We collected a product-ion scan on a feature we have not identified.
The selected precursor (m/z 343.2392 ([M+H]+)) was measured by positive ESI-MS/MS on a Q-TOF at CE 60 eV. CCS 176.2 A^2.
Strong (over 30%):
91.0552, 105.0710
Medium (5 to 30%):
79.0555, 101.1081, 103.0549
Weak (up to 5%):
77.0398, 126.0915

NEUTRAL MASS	342.2307
PRECURSOR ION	C21H31N2O2+
FRAGMENTS	101.1081 C5H13N2+; 79.0555 C6H7+; 77.0398 C6H5+
DIAGNOSTIC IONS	77.0398 = phenyl
FORMULA	C21H30N2O2
RDBE	8
SMILES	CCC(CC)(C(=O)N1CCCN(C(=O)C2CC2)CC1)c1ccccc1
